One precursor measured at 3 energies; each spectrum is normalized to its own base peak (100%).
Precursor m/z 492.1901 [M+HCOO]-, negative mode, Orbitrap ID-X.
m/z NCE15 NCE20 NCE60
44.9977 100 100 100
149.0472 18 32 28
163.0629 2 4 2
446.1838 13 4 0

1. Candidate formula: C24H25N5O4
2. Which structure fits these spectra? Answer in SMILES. C(C(=O)N(Cc1ccccc1)CC(O)c1cccc(OC)c1)n1cnc2c(cnn2C)c1=O
